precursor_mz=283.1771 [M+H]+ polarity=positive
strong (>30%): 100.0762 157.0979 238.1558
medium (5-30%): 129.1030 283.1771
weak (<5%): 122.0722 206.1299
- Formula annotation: C13H22N4O3
- Assigned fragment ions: 238.1558 C12H20N3O2+, 206.1299 C11H16N3O+, 157.0979 C7H13N2O2+, 129.1030 C6H13N2O+, 100.0762 C5H10NO+
- Observed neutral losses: CH3NO (formamide (or NH3 + CO)) to 238.1558
- Compound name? (2S,4S)-1-[(5-tert-butyl-1,2,4-oxadiazol-3-yl)methyl]-4-methoxypyrrolidine-2-carboxamide
- Give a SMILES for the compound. COC1CC(C(N)=O)N(Cc2noc(C(C)(C)C)n2)C1
- Instrument: Bruker timsTOF Pro 2
- Which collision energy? 20 eV
